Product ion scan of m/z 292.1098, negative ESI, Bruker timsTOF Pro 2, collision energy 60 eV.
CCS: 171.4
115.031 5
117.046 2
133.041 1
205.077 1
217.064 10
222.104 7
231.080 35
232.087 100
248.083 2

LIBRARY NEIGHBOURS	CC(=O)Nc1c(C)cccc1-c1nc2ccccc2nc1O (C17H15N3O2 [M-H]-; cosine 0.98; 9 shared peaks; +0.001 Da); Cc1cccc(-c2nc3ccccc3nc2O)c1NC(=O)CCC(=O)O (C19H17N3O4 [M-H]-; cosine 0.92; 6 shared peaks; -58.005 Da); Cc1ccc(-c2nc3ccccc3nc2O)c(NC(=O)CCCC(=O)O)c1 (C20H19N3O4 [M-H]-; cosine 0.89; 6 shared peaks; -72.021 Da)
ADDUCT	[M-H]-
CANDIDATE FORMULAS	C17H15N3O2 (+2.2 ppm), C6H18ClF2N7O2 (-2.7 ppm), C14H19ClF3N (+4.3 ppm), C12H15F4N3O (+6.7 ppm), C12H21FNO4P (-7.3 ppm); 27 CHNOPSFCl formulas within 10 ppm
FORMULA	C17H15N3O2
PRECURSOR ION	C17H14N3O2-
FRAGMENTS	232.087 C15H10N3-, 222.104 C14H12N3-, 115.031 C7H3N2-
SMILES	CC(=O)Nc1cc(C)ccc1-c1nc2ccccc2nc1O
